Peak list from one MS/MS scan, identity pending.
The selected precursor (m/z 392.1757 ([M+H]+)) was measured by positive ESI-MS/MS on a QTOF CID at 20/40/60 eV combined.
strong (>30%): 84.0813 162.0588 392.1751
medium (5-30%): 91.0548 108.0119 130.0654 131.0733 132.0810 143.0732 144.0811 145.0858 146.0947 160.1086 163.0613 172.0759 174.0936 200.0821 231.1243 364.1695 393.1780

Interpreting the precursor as [M+H]+ gives M = 392.1757 - 1.0073, i.e. 391.1684 Da.
Against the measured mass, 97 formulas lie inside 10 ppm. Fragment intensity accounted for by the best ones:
C18H25N5O3S +1.6 ppm, 98%
C13H20F3N9O2 -2.0 ppm, 92%
C16H27FN3O5P +3.0 ppm, 90%
C14H24F2N7O2P -3.3 ppm, 89%
Highest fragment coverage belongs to C18H25N5O3S, which deviates by +1.6 ppm and has RDBE 9.
Consistent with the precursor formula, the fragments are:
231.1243 C12H15N4O+, loss of C6H11NO2S
200.0821 C11H10N3O+, loss of C7H16N2O2S
162.0588 C6H12NO2S+, loss of C12H14N4O
108.0119 C2H6NO2S+, loss of C16H20N4O
91.0548 C7H7+, loss of C11H19N5O3S
84.0813 C5H10N+, loss of C13H16N4O3S; tetrahydropyridinium (piperidine type)
Observed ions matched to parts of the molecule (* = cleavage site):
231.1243 *N(C)C(=O)c1nnn(-c2ccc(C)cc2)c1C
200.0821 *C(=O)c1nnn(-c2ccc(C)cc2)c1C
162.0588 *C1CCN(S(C)(=O)=O)CC1
91.0548 *c1ccc(C)cc1
Candidate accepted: Cc1ccc(-n2nnc(C(=O)N(C)C3CCN(S(C)(=O)=O)CC3)c2C)cc1, C18H25N5O3S.
